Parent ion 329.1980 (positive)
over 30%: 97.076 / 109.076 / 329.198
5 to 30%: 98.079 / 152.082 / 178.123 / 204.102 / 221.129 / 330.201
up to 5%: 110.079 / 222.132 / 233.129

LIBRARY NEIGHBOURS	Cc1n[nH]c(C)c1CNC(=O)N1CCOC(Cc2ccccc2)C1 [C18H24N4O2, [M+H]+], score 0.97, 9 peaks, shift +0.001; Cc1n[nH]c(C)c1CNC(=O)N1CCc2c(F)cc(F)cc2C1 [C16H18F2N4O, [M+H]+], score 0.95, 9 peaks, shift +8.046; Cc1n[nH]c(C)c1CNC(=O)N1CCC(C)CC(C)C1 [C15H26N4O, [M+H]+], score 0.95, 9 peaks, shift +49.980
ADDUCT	[M+H]+
NEUTRAL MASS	328.1899
FORMULA	C18H24N4O2
PRECURSOR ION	C18H25N4O2+
FRAGMENTS	221.129 C12H17N2O2+; 204.102 C12H14NO2+; 152.082 C7H10N3O+; 109.076 C6H9N2+; 97.076 C5H9N2+
SMILES	Cc1n[nH]c(C)c1CNC(=O)N1CCOC(C)(c2ccccc2)C1
INSTRUMENT	Bruker timsTOF Pro 2
COLLISION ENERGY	20 eV
CCS	176.0
